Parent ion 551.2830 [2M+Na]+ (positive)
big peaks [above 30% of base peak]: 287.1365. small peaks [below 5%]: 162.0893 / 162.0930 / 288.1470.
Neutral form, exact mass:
264.1474
Formula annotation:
C14H20N2O3
How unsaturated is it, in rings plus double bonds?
6
Predicted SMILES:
c1cc(C(=O)N2CCCCC2CCC(=O)O)n(C)c1
Instrument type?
Bruker timsTOF Pro 2
Which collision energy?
40 eV
CCS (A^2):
225.2
